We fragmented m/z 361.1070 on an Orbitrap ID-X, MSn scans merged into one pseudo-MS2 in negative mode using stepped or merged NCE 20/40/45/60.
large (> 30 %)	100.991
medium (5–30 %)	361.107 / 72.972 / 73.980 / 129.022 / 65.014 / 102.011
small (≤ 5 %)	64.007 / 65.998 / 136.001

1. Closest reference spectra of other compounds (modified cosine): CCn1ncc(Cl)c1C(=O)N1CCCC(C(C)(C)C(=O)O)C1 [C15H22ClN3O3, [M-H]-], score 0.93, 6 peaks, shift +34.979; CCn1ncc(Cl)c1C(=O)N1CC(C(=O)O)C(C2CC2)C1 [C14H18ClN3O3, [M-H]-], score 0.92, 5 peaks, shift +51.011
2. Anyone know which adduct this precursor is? [M-H]-
3. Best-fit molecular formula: C17H19ClN4O3
4. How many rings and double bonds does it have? 10
5. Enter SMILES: c1cc(C(=O)N2CCOCC2)ccc1NC(=O)c1c(Cl)cnn1CC
6. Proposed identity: 4-chloro-1-ethyl-N-[4-(morpholin-4-ylcarbonyl)phenyl]-1H-pyrazole-5-carboxamide
